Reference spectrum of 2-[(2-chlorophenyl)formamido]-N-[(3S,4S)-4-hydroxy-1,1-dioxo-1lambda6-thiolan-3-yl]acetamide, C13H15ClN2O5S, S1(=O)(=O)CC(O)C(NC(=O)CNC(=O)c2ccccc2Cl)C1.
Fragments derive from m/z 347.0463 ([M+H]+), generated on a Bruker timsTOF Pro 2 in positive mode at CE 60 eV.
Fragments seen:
+++, > 30 %: 111.000 138.995 [C7H4ClO+]
++, 5–30 %: 74.016 [C6H2+] 75.024 [C6H3+]
+, ≤ 5 %: 129.012 [C4H5N2OS+] 140.008
CCS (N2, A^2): 180.0
